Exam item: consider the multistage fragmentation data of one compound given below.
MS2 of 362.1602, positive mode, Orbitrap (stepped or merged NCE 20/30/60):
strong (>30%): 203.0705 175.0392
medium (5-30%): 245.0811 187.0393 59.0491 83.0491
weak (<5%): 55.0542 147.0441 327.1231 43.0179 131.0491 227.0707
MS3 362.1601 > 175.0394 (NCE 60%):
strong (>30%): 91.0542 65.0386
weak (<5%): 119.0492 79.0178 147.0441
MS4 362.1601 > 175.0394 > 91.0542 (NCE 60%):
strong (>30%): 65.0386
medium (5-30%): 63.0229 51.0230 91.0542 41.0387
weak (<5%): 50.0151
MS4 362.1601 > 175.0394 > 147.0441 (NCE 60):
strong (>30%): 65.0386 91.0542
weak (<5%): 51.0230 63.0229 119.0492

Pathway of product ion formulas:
C19H24NO6+ -(C9H17NO3)-> C10H7O3+ -(C3O3)-> C7H7+
C19H24NO6+ -(C9H17NO3)-> C10H7O3+ -(CO)-> C9H7O2+
What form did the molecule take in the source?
[M+NH4]+
Formula:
C19H20O6
NP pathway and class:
Shikimates and Phenylpropanoids > Coumarins > Pyranocoumarins
Name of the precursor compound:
Qianhucoumarin A
Suggested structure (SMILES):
c1(=O)ccc2ccc3c(c2o1)C(OC(=O)C(C)=CC)C(O)C(C)(C)O3
Has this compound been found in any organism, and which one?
Peucedanum japonicum
